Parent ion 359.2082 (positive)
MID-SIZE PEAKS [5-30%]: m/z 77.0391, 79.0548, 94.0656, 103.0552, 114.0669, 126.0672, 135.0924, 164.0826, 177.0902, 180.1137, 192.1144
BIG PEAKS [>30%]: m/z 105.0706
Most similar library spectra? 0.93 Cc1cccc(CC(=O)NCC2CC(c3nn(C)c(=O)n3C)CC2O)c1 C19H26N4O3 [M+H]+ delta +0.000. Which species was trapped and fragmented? [M+H]+. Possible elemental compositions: C19H26N4O3 (+1.2 ppm), C15H30F3N2O2P (+3.4 ppm), C13H27N8O2P (+4.1 ppm), C18H30O7 (+4.9 ppm), C15H22N10O (+8.7 ppm); 44 CHNOPSFCl formulas within 10 ppm. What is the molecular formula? C19H26N4O3. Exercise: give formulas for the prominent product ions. 192.1144 C10H14N3O+; 126.0672 C5H8N3O+; 105.0706 C8H9+; 79.0548 C6H7+; 77.0391 C6H5+. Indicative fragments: 77.0391 = phenyl. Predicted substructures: amide, alcohol, benzene ring. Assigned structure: Cc1ccccc1CC(=O)NCC1CC(c2nn(C)c(=O)n2C)CC1O. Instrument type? Bruker timsTOF Pro 2. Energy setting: 60 eV. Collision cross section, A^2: 188.5.
